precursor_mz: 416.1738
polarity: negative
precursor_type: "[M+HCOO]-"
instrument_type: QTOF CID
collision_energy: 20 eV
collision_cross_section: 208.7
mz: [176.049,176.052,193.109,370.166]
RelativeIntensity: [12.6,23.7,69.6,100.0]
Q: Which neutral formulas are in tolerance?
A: C19H22FN5O2 (-0.4 ppm), C18H29NO5S (-2.8 ppm), C18H26FNO6 (+3.2 ppm), C17H27FN3O3P (-4.9 ppm), C21H25NO5 (+6.3 ppm); 54 CHNOPSFCl formulas within 10 ppm
Q: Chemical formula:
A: C19H22FN5O2
Q: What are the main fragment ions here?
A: 370.166 C19H21FN5O2-, 193.109 C9H13N4O-, 176.052 C10H7FNO-
Q: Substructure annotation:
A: methoxy, urea, benzene ring, piperazine, pyrimidine, aryl fluoride
Q: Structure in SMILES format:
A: C(=O)(NC1CC1c1cccc(F)c1)N1CCN(c2nccc(OC)n2)CC1
Q: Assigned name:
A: N-[(1R,2S)-2-(3-fluorophenyl)cyclopropyl]-4-(4-methoxypyrimidin-2-yl)piperazine-1-carboxamide
